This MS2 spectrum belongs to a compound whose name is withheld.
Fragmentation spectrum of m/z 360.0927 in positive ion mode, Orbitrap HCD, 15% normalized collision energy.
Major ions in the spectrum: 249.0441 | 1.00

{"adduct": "[M+H]+", "formula": "C16H14FN5O2S", "smiles": "Cc1nc2nc(SCC(=O)Nc3ccc(F)cc3)[nH]c(=O)c2nc1C", "name": "2-[(6,7-dimethyl-4-oxo-3,4-dihydropteridin-2-yl)sulfanyl]-N-(4-fluorophenyl)acetamide"}
